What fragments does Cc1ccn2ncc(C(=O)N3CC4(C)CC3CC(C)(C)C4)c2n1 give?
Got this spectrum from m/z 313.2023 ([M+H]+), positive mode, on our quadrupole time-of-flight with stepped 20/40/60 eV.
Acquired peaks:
big peaks:
160.051 [C8H6N3O+],313.204 [C18H25N4O+]
mid-size peaks:
105.046,132.056 [C7H6N3+]
